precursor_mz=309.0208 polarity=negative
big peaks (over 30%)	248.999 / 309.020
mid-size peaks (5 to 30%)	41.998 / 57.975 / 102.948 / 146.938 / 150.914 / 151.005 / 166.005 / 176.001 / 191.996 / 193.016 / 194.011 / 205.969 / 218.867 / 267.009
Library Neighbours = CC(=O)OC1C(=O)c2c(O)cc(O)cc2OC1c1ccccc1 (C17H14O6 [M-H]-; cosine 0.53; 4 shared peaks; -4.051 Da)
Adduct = [M-H]-
Candidate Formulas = C10H13ClFN2O4P (-1.5 ppm), C9H11FN2O7S (+3.1 ppm), C12H11ClN4O2S (-3.4 ppm); 44 CHNOPSFCl formulas within 5 ppm
Formula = C12H11ClN4O2S
Fragments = 267.009 C10H8ClN4OS-; 248.999 C10H6ClN4S-; 176.001 C8H3ClN3-; 41.998 CNO-
Smiles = CSc1nc(=O)c(-c2cc(Cl)ccc2NC(C)=O)n[nH]1
Instrument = Orbitrap ID-X
Collision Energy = stepped or merged NCE 20/45/60
